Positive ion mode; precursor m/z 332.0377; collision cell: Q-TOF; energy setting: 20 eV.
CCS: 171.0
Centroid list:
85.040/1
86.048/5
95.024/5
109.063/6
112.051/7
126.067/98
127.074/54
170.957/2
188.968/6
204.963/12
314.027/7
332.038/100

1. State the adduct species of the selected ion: [M+H]+
2. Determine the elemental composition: C11H13N3O5S2
3. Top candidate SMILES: COc1nn(C)cc1NS(=O)(=O)c1cc(C)c(C(=O)O)s1
4. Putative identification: 5-[(3-methoxy-1-methyl-1H-pyrazol-4-yl)sulfamoyl]-3-methylthiophene-2-carboxylic acid
